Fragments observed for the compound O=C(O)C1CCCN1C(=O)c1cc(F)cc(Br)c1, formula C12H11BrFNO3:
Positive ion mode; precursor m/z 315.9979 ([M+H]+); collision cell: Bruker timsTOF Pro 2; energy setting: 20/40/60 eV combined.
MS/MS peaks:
over 30%:
269.9925 [C11H10BrFNO+],200.9351 [C7H3BrFO+],172.9404 [C6H3BrF+]
5 to 30%:
316.0002 [C12H12BrFNO3+],94.0223 [C6H3F+]
Ion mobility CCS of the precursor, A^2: 159.2
